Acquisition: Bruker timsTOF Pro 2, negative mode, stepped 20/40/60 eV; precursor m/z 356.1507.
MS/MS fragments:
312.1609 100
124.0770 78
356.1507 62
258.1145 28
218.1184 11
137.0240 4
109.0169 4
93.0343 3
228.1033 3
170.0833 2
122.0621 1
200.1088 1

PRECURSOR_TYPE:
[M-H]-
State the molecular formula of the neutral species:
C20H23NO5
Annotation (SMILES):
Cc1oc(CN(C)C(=O)C2CCCOC2c2ccccc2)cc1C(=O)O
